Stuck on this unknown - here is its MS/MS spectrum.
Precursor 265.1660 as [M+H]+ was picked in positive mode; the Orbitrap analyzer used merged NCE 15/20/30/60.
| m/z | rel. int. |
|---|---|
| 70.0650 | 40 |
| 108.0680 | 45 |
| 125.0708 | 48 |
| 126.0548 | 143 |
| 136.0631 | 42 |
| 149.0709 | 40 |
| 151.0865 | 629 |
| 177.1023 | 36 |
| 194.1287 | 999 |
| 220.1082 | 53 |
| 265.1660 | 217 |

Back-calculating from [M+H]+, 265.1660 - 1.0073 yields a neutral mass of 264.1587 Da.
For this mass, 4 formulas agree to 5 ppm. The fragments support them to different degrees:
C13H20N4O2 +0.4 ppm, 100%
C13H28OS2 +2.1 ppm, 0%
C8H21ClN8 +3.6 ppm, 52%
C10H21FN4O3 -4.0 ppm, 2%
The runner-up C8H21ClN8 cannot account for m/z 125.0708, which C13H20N4O2 explains as C6H9N2O+.
Final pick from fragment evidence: C13H20N4O2, at +0.4 ppm, RDBE 6.
Product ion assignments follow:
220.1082 C11H14N3O2+, loss of dimethylamine or ethylamine (C2H7N)
194.1287 C10H16N3O+, loss of C3H5NO
151.0865 C8H11N2O+, loss of C5H10N2O
136.0631 C7H8N2O+, loss of C6H13N2O
125.0708 C6H9N2O+, loss of C7H12N2O
108.0680 C6H8N2+, loss of C7H13N2O2
70.0650 C4H8N+, loss of C9H13N3O2
Substructure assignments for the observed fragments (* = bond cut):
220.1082 *C(=O)N1CCN(c2cc(OC)ccn2)CC1
194.1287 *N1CCN(c2cc(OC)ccn2)CC1
Our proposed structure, N(CC)C(=O)N1CCN(c2cc(OC)ccn2)CC1, matches the formula C13H20N4O2.
